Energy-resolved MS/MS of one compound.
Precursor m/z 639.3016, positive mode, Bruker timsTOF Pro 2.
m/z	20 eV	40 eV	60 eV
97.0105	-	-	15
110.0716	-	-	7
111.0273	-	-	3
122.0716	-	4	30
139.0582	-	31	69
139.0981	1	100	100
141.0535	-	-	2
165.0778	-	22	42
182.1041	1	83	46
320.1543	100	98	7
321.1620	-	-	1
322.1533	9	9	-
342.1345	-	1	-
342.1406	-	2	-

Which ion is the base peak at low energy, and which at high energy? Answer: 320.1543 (C15H22N5OS+) and 139.0981 (C6H11N4+), respectively.
Ionization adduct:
[2M+H]+
Write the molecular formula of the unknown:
C15H21N5OS
2D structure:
c1(CNC(=O)NC(c2cccs2)C(C)C)nnc2n1CCC2
